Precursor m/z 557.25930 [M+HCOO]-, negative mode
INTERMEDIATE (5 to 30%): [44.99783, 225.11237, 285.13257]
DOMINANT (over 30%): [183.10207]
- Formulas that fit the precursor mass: C23H32N10O4 (+0.6 ppm), C15H33F5N10O4 (+0.9 ppm), C20H38F6N4O2S (-1.7 ppm), C26H40O10 (-2.1 ppm), C30H40O5S (+2.8 ppm); 115 CHNOPSFCl formulas within 5 ppm
- From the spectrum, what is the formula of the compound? C26H40O10
- Fragment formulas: 285.13257 C14H21O6-; 225.11237 C12H17O4-; 183.10207 C10H15O3-; 44.99783 CHO2-
- Likely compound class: Lipids and lipid-like molecules > Saccharolipids
- Top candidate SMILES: CC(C)(O)C1CC=C(C(=O)OCC2OC(OC(=O)C3=CCC(C(C)(C)O)CC3)C(O)C(O)C2O)CC1
- Which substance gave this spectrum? Cuniloside B
- From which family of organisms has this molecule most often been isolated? Myrtaceae
- Which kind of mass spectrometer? Orbitrap ID-X
- CE: NCE 20%
